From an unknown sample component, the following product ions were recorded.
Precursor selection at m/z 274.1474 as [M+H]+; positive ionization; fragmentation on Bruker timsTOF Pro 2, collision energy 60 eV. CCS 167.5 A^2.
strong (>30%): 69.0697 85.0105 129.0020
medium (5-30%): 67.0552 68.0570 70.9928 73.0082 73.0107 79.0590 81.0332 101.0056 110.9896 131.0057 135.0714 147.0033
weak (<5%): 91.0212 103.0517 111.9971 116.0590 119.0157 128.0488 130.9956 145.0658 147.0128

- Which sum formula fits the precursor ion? C13H24NO3S+
- Ion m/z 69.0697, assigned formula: C5H9+
- Fragment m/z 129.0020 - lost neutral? C8H19NO
- What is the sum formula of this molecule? C13H23NO3S
- Index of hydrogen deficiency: 3
- Putative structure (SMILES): O=C(NC1CCCCCCC1)C1CCS(=O)(=O)C1
